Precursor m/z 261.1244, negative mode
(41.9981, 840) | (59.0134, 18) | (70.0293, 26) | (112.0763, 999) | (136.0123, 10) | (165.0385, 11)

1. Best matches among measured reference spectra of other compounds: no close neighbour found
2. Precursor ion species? [M-H]-
3. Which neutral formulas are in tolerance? C14H18N2O3 (-0.3 ppm), C12H20F2N2S (+0.6 ppm), C9H19ClN6O (+3.0 ppm), C11H19FN2O4 (-4.6 ppm); 7 CHNOPSFCl formulas within 5 ppm
4. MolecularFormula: C14H18N2O3
5. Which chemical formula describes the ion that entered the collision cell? C14H17N2O3-
6. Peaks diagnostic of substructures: 41.9981 = cyanate
7. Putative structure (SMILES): O=C(O)CC(NC(=O)C1CCCC1)c1ccccn1
8. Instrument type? Orbitrap ID-X
9. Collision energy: 60% (normalized)
